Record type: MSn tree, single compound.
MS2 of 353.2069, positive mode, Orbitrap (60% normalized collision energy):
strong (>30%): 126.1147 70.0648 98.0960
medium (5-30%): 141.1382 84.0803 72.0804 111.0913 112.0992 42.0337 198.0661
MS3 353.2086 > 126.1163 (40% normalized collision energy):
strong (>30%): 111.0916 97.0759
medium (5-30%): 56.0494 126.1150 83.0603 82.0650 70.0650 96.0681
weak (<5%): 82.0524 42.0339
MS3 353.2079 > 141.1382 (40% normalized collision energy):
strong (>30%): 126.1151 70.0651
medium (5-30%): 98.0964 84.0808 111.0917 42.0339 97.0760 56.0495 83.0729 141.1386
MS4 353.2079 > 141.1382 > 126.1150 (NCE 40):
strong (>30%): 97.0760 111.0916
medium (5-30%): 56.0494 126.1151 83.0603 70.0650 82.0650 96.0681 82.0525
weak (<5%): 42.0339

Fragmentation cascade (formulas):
C19H25N6O+ -(C11H8N4O)-> C8H17N2+ -(CH3)-> C7H14N2+
{"adduct": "[M+H]+", "formula": "C19H24N6O", "smiles": "CCN1CCN(Cc2nc3c(cnn3-c3ccccc3)c(=O)[nH]2)CC1C"}
